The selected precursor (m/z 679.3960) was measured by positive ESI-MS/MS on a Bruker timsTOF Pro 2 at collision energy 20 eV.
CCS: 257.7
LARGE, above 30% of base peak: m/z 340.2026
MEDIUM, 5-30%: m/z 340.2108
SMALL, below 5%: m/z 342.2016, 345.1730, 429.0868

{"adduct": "[2M+H]+", "formula": "C20H25N3O2"}
